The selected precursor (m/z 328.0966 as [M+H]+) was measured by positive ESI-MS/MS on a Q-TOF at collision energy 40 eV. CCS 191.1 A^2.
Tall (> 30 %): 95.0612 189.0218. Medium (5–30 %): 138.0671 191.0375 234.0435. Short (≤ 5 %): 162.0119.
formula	C16H14ClN5O
name	2-(4-chlorophenyl)-N-[(3-methyl-1H-pyrazol-4-yl)methyl]pyrimidine-4-carboxamide
smiles	Cc1n[nH]cc1CNC(=O)c1ccnc(-c2ccc(Cl)cc2)n1
